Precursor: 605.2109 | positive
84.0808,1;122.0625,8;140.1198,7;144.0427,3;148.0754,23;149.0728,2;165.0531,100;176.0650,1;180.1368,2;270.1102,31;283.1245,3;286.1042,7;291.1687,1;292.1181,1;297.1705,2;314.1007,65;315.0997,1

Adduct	[2M+Na]+
Formula	C15H17NO5
Fragments	314.1007 C15H17NNaO5+; 286.1042 C14H17NNaO4+; 270.1102 C14H17NNaO3+; 148.0754 C9H10NO+
Smiles	O=C(O)C1c2ccoc2CCN1C(=O)C1CC2CCC1O2
Instrument	Bruker timsTOF Pro 2
Collision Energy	60 eV
Ccs	233.5
